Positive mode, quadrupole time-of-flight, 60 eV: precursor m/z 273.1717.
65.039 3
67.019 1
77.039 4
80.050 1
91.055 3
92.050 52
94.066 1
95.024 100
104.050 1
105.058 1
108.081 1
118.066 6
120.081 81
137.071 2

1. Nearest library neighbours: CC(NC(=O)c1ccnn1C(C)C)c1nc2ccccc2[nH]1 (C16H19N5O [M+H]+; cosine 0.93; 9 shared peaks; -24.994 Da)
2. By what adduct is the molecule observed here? [M+H]+
3. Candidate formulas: C12H21FN4O2 (-1.6 ppm), C15H20N4O (+2.6 ppm), C13H25N2O2P (-3.5 ppm), C15H28S2 (+4.3 ppm), C8H17FN10 (+8.3 ppm); 11 CHNOPSFCl formulas within 10 ppm
4. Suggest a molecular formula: C15H20N4O
5. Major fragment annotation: 120.081 C8H10N+, 95.024 C4H3N2O+, 92.050 C6H6N+
6. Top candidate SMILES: Cc1cccnc1CCNC(=O)c1ccn(C(C)C)n1
